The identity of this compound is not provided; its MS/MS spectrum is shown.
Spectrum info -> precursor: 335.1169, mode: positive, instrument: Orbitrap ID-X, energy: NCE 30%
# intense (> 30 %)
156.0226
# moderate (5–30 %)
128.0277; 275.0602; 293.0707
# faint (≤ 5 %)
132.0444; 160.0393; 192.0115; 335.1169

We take [M+H]+, so the intact neutral weighs 335.1169 - 1.0073 = 334.1096 Da.
My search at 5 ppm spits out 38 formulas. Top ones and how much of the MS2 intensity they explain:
C13H20FN2O5P +0.7 ppm, 97%
C15H18N4O3S -1.0 ppm, 100%
C10H19ClN8OS +1.5 ppm, 100%
C9H19N8O2PS +2.1 ppm, 100%
Result: C15H18N4O3S (-1.0 ppm, RDBE 9). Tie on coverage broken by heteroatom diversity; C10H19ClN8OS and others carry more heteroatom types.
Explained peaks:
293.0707 C12H13N4O3S+, loss of propene (C3H6)
275.0602 C12H11N4O2S+, loss of C3H8O
156.0226 C5H6N3OS+, loss of C10H13NO2
132.0444 C8H6NO+, loss of C7H13N3O2S
128.0277 C4H6N3S+, loss of C11H13NO3
Substructure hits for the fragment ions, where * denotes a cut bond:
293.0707 *OC(=O)c1cccc(NC(=O)CSc2nncn2C)c1
275.0602 *C(=O)c1cccc(NC(=O)CSc2nncn2C)c1
156.0226 *C(=O)CSc1nncn1C
132.0444 *CC(=O)Nc1cccc(*)c1
The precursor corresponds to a C15H18N4O3S species with structure CC(C)OC(=O)c1cccc(NC(=O)CSc2nncn2C)c1.
